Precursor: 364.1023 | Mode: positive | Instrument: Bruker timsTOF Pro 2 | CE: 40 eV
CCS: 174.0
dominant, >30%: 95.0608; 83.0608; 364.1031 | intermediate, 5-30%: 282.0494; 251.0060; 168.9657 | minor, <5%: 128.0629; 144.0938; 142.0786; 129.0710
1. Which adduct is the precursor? [M+H]+
2. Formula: C17H22BrN3O
3. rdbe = 8
4. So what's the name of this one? {[4-(3-bromophenyl)oxan-4-yl]methyl}[(1-methyl-1H-imidazol-5-yl)methyl]amine
5. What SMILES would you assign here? Cn1cncc1CNCC1(c2cccc(Br)c2)CCOCC1
